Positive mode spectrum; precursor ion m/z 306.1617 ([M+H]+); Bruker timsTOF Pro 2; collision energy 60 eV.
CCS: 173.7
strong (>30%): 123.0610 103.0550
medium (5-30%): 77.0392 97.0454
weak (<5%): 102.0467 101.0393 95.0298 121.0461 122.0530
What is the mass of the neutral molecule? 305.1540
Formula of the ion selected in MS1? C16H21FN3O2+
Which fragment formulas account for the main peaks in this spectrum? 123.0610 C8H8F+; 97.0454 C6H6F+
What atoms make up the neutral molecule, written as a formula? C16H20FN3O2
Which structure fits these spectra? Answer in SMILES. Cc1cccc(CN2CC(O)C(Oc3cnn(C)c3)C2)c1F
Any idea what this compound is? (3R,4R)-1-[(2-fluoro-3-methylphenyl)methyl]-4-[(1-methyl-1H-pyrazol-4-yl)oxy]pyrrolidin-3-ol
